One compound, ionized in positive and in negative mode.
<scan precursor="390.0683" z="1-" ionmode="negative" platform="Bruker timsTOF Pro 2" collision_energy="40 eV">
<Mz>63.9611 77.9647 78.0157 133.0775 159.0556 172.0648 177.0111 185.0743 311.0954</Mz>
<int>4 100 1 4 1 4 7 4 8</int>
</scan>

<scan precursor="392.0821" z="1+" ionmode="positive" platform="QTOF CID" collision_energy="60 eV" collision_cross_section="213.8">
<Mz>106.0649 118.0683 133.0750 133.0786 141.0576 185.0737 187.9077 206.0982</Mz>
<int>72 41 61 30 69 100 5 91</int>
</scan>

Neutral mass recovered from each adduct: 391.0756 from 390.0683 as [M-H]-, 391.0748 from 392.0821 as [M+H]+.
Question: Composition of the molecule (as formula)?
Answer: C18H18ClN3O3S
Question: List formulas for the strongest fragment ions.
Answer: from the [M+H]+ precursor, 133.0750 C8H9N2+, 106.0649 C7H8N+
Question: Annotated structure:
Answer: NS(=O)(=O)N1CCc2ccc(NC(=O)C3CC3c3cccc(Cl)c3)cc21
Question: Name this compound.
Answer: rac-(1R,2R)-2-(3-chlorophenyl)-N-(1-sulfamoyl-2,3-dihydro-1H-indol-6-yl)cyclopropane-1-carboxamide
